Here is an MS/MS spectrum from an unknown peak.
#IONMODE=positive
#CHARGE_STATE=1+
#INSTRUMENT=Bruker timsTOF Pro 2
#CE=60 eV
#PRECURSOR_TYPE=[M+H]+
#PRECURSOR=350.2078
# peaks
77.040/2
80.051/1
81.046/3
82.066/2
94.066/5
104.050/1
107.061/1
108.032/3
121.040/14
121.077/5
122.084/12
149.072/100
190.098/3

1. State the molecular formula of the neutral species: C18H27N3O4
2. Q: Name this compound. methyl 3-ethoxy-2,2-dimethyl-1-{4H,5H,6H,7H-pyrazolo[1,5-a]pyridine-3-amido}cyclobutane-1-carboxylate
3. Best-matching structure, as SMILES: CCOC1CC(NC(=O)c2cnn3c2CCCC3)(C(=O)OC)C1(C)C
